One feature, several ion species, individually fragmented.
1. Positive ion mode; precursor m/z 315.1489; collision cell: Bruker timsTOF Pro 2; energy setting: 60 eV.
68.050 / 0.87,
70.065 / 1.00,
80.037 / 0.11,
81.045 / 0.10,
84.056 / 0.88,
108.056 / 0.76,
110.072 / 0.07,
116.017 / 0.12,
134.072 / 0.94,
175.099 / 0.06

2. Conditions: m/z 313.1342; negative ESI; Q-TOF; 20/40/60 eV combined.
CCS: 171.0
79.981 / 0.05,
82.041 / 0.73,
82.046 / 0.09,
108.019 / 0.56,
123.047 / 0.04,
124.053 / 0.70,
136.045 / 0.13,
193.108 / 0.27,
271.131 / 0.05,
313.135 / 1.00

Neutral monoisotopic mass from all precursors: 314.1416 from 315.1489 as [M+H]+, 314.1415 from 313.1342 as [M-H]-.
1. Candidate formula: C13H22N4O3S
2. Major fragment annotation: from the [M-H]- precursor, 193.108 C9H13N4O-; 136.045 C4H10NO2S-; 124.053 C5H6N3O-; 108.019 C4H2N3O-; 82.041 C3H4N3-
3. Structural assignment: CCCCS(=O)(=O)N1CCC(n2ccc(NC(C)=O)n2)C1
